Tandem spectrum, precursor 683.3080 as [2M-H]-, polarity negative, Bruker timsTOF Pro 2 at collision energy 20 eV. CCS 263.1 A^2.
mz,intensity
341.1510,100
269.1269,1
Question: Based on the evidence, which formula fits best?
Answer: C19H22N2O4
Question: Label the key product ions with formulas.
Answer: 341.1510 C19H21N2O4-
